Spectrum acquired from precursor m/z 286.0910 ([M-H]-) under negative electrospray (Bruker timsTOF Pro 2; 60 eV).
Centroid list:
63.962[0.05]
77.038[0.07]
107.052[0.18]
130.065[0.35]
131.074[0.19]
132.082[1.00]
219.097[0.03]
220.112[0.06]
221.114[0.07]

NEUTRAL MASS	287.0980
PRECURSOR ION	C16H16NO2S-
FRAGMENTS	132.082 C9H10N-, 131.074 C9H9N-, 130.065 C9H8N-, 77.038 C6H5-, 63.962 O2S-
FORMULA	C16H17NO2S
RDBE	9
GROUPS	aniline nitrogen, sulfonamide, benzene ring
SMILES	c1cc(C)ccc1S(=O)(=O)Nc1ccc2c(c1)CCC2
NAME	N-(2,3-dihydro-1H-inden-5-yl)-4-methylbenzene-1-sulfonamide
